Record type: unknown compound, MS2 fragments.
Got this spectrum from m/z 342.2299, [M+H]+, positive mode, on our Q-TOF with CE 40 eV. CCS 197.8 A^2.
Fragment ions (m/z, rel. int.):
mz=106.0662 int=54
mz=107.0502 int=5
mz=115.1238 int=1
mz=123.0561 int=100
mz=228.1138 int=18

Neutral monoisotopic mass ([M+H]+): 342.2299 - 1.0073 = 341.2226 Da
16 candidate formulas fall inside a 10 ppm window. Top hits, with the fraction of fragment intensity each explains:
C16H28FN5O2 -0.2 ppm, 100%
C17H32N3O2P -1.7 ppm, 90%
C18H32ClN3O -2.2 ppm, 90%
C19H27N5O +3.1 ppm, 100%
Equal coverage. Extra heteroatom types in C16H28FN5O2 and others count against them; C19H27N5O stands (+3.1 ppm, RDBE 9).
Subformula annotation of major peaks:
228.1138 C13H14N3O+, loss of C6H14N2
123.0561 C6H7N2O+, loss of C13H21N3
106.0662 C7H8N+, loss of C12H20N4O
Match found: C19H27N5O / CCc1cc(C(=O)Nc2ccc(CN3CCN(CC)CC3)cc2)[nH]n1
